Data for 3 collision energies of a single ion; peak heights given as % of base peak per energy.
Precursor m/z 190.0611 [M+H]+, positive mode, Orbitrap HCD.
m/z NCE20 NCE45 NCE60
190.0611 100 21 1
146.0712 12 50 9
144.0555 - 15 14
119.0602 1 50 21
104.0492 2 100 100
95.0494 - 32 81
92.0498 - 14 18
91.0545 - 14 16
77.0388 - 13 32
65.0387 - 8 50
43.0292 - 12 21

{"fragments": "146.0712 C8H8N3+, 144.0555 C8H6N3+, 95.0494 C6H7O+, 77.0388 C6H5+", "formula": "C9H7N3O2", "smiles": "O=C(O)c1ccc(-c2ncn[nH]2)cc1"}
